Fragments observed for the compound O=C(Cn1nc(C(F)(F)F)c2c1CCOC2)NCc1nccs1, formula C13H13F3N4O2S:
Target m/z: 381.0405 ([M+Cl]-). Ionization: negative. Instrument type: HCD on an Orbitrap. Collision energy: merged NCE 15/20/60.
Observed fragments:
MZ <- c(68.9953, 83.9909, 150.0165, 155.0420, 161.0327, 191.0434, 345.0639)
height <- c(0.28, 0.14, 0.23, 0.16, 0.22, 0.16, 1.00)
